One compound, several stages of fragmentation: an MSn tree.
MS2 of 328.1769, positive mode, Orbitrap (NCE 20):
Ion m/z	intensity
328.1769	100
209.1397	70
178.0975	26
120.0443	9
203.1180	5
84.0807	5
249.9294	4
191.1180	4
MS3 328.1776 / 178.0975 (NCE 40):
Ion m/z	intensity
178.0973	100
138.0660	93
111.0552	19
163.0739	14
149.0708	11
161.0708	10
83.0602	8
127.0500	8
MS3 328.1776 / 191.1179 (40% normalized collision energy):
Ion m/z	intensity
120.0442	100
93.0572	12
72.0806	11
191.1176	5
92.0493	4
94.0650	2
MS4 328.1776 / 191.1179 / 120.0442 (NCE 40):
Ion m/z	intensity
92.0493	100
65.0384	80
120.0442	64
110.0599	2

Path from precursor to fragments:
C17H22N5O2+, minus C8H10N2O gives C9H12N3O+
C17H22N5O2+, minus C6H7N3O gives C11H15N2O+, minus C4H9N gives C7H6NO+
Precursor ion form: [M+H]+
State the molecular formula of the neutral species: C17H21N5O2
Inferred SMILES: COc1nccnc1N1CCC(N(C)C(=O)Cc2cccnc2)C1
